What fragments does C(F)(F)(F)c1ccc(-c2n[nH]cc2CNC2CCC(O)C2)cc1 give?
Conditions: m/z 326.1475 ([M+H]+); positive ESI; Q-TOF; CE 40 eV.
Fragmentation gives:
+++ (>30%)	102.092	198.053	225.064
++ (5-30%)	84.081	178.047	205.057	208.038
+ (<5%)	156.069	171.042	185.047	196.038
